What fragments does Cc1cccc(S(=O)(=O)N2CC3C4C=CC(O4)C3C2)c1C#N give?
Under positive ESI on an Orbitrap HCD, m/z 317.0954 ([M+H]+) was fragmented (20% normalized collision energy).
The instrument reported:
68.0492:23 91.0538:423 118.0647:47 121.0644:47 136.0753:23 137.0833:30 181.0969:44 197.0377:97 198.0216:325 209.0377:999 249.0692:64 299.0851:29
